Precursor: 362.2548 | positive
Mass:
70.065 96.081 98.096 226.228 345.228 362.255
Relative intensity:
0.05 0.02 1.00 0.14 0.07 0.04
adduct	[M+H]+
candidate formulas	C19H31N5O2 (-0.7 ppm), C14H32ClN9 (+1.7 ppm), C14H31F4N5O (+2.9 ppm), C18H35NO6 (+3.0 ppm), C16H32FN5O3 (-3.9 ppm); 6 CHNOPSFCl formulas within 5 ppm
formula	C19H31N5O2
fragments	345.228 C19H29N4O2+; 226.228 C13H28N3+; 98.096 C6H12N+; 70.065 C4H8N+
smiles	C1(CCNC(=O)c2ccc(C(N)=O)[nH]2)CCN(C2CCN(C)CC2)CC1
instrument	Orbitrap ID-X
collision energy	30% (normalized)
